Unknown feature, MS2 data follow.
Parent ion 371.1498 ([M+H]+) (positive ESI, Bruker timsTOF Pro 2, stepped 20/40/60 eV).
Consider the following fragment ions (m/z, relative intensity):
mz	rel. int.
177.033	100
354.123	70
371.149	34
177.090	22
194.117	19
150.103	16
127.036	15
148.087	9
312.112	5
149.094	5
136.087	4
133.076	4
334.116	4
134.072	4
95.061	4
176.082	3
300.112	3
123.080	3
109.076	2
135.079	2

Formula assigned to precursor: C17H19F4N4O+. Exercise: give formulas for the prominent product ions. 354.123 C17H16F4N3O+; 177.033 C8H5F4+; 150.103 C8H12N3+; 148.087 C8H10N3+; 127.036 C7H5F2+. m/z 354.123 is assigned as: C17H16F4N3O+. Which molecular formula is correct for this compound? C17H18F4N4O. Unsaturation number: 9. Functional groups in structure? lactam; secondary amine; benzene ring; pyrazole; trifluoromethyl; aryl fluoride. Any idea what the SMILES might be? Cn1cc(C2NC(=O)CCC2NCc2cc(C(F)(F)F)ccc2F)cn1.
